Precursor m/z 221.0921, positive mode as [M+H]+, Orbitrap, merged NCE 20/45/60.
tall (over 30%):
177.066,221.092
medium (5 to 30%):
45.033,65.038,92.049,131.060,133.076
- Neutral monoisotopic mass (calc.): 220.0848
- Fragmentation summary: 177.066 C9H9N2O2+, 133.076 C8H9N2+, 131.060 C8H7N2+, 45.033 C2H5O+
- m/z 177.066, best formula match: C9H9N2O2+
- Give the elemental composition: C11H12N2O3
- Top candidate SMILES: Cc1nc2cc(C(=O)O)ccc2n1CCO
